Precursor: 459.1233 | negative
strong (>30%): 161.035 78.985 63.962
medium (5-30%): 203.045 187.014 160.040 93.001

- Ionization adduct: [M-H]-
- Write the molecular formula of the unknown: C22H24N2O7S
- What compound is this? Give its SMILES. CCOc1cc(C(CS(C)(=O)=O)N2C(=O)c3cccc(NC(C)=O)c3C2=O)ccc1OC
- Substance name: Apremilast
- Instrument: Orbitrap ID-X
- CE: NCE 60%
